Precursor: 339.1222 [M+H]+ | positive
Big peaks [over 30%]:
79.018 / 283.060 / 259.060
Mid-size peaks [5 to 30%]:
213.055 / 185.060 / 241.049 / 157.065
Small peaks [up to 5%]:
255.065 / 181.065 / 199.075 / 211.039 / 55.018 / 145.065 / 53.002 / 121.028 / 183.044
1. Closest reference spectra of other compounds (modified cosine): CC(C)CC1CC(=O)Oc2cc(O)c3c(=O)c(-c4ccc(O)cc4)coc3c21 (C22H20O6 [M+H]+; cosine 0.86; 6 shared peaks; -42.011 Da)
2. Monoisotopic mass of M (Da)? 338.1154
3. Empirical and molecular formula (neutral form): C20H18O5
4. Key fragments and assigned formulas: 283.060 C16H11O5+, 255.065 C15H11O4+, 241.049 C14H9O4+, 213.055 C13H9O3+, 199.075 C13H11O2+, 185.060 C12H9O2+, 181.065 C13H9O+
5. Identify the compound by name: Lupiwighteone
6. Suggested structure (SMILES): CC(C)=CCc1c(O)cc(O)c2c(=O)c(-c3ccc(O)cc3)coc12
7. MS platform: Orbitrap ID-X
8. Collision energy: 60% (normalized)
